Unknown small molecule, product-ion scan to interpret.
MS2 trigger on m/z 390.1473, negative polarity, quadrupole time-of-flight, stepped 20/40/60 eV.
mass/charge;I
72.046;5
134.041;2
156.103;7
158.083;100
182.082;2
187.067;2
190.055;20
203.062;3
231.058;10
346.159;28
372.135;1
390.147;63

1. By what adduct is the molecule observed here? [M-H]-
2. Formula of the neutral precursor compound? C19H22FN3O5
3. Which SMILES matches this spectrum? Cc1ccc(-c2noc(CCC(=O)N(CC(=O)O)C3CCOCC3)n2)cc1F
